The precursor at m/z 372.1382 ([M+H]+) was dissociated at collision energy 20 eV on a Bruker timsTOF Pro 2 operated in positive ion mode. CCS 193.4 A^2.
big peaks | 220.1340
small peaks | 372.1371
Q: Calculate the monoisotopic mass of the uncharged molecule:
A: 371.1304
Q: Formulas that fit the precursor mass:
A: C10H23FN7O3PS (+1.2 ppm), C19H21N3O3S (+1.5 ppm), C11H20ClF2N7O3 (+6.7 ppm), C12H22FN3O9 (-8.3 ppm), C9H22F4N5O4P (-9.8 ppm); 94 CHNOPSFCl formulas within 10 ppm
Q: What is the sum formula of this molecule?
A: C19H21N3O3S
Q: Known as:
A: 6,7-dimethoxy-2-{1-[3-(thiophen-2-yl)-1,2,4-oxadiazol-5-yl]ethyl}-1,2,3,4-tetrahydroisoquinoline
Q: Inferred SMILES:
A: c1(-c2cccs2)noc(C(C)N2CCc3cc(OC)c(OC)cc3C2)n1
